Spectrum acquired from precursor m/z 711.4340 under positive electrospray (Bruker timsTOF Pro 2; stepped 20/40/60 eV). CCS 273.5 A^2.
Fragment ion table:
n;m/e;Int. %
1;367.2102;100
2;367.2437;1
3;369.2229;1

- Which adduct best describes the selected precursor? [2M+Na]+
- What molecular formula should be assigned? C19H28N4O2
